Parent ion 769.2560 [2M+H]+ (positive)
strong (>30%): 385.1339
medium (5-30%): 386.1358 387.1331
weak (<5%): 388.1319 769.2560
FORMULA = C19H20N4O3S
INSTRUMENT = Bruker timsTOF Pro 2
COLLISION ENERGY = 20 eV
CCS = 252.6
